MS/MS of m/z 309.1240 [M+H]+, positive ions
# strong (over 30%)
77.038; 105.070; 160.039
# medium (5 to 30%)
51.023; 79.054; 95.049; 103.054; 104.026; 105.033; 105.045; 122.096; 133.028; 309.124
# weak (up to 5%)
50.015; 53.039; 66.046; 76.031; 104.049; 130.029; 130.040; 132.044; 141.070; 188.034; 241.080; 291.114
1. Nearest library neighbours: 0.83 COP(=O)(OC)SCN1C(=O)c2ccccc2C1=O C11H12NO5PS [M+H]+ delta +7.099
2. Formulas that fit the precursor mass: C11H21F4O3P (+0.9 ppm), C18H16N2O3 (+2.0 ppm), C8H14F2N8O3 (+3.3 ppm); 24 CHNOPSFCl formulas within 5 ppm
3. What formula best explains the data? C18H16N2O3
4. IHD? 12
5. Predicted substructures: amide, imide, benzene ring
6. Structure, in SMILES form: O=C1c2ccccc2C(=O)N1CC(=O)NCCc1ccccc1
7. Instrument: Orbitrap ID-X, MSn scans merged into one pseudo-MS2
8. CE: stepped or merged NCE 20/30/40/60
